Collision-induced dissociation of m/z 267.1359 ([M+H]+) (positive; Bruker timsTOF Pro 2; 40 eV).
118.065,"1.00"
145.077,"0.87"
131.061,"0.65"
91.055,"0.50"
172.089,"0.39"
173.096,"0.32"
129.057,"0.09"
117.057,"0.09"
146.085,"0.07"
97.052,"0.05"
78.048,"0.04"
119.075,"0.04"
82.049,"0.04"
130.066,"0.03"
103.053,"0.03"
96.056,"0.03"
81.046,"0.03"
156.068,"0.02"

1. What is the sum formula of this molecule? C14H14N6
2. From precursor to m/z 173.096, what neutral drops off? C4H4N3
3. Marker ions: 91.055 = benzyl/tropylium
4. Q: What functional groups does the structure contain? benzene ring
5. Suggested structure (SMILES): Cc1cc(CNc2cnccn2)ccc1-n1cncn1
